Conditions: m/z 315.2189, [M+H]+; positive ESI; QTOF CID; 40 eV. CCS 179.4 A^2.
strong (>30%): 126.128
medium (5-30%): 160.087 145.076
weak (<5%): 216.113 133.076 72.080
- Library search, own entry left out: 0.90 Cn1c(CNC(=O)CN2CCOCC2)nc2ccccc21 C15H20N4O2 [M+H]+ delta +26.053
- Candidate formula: C18H26N4O
- What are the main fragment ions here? 160.087 C9H10N3+, 145.076 C9H9N2+, 126.128 C8H16N+
- Unsaturation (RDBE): 8
- Identify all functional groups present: amide, tertiary amine, benzene ring, imidazole
- Tentative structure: CC(C(=O)NCc1nc2ccccc2n1C)N1CCCCCC1
